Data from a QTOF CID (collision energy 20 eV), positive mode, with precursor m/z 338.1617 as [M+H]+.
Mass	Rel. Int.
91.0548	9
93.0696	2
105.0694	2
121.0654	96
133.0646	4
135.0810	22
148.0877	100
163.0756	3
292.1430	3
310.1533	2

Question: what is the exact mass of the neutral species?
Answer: 337.1539
Question: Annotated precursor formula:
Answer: C18H20N5O2+
Question: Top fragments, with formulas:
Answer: 163.0756 C10H11O2+; 135.0810 C9H11O+; 133.0646 C9H9O+; 121.0654 C8H9O+; 91.0548 C7H7+
Question: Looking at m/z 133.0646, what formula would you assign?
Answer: C9H9O+
Question: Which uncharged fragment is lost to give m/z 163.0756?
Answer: C8H9N5
Question: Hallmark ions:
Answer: 91.0548 = benzyl/tropylium
Question: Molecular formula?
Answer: C18H19N5O2
Question: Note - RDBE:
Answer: 12
Question: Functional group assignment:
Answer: amide, methoxy, benzene ring
Question: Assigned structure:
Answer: COc1ccccc1CCC(=O)Nc1ccc(C)c(-n2cnnn2)c1
